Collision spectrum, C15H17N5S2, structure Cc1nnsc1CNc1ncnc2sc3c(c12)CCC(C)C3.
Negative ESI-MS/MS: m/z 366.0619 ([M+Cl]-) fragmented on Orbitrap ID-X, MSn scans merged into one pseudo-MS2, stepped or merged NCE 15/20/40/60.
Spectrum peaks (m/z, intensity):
70.9960 = 88, 218.0756 = 7, 268.0912 = 8, 330.0853 = 100
